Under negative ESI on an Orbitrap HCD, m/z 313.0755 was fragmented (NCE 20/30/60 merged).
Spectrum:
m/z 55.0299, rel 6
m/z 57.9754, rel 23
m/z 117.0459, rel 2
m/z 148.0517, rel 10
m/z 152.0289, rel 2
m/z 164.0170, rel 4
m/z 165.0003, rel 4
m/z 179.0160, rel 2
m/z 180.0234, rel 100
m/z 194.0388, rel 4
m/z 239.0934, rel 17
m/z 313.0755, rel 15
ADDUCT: [M-H]-
FRAGMENTS: 194.0388 C8H8N3OS-, 180.0234 C7H6N3OS-, 164.0170 C8H6NOS-, 148.0517 C7H6N3O-, 57.9754 CNS-
FORMULA: C15H14N4O2S
RDBE: 11
SMILES: Cn1c(SCC(=O)Nc2ccccc2)nnc1-c1ccco1
